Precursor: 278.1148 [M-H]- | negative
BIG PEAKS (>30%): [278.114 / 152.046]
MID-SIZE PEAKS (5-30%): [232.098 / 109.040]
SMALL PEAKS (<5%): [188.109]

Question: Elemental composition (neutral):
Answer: C13H17N3O4
Question: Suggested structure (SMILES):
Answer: Cn1nc(C(=O)NCC(C(=O)O)C2CCC2)ccc1=O
Question: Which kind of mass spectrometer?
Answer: Bruker timsTOF Pro 2
Question: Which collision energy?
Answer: stepped 20/40/60 eV
Question: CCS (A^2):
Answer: 181.6
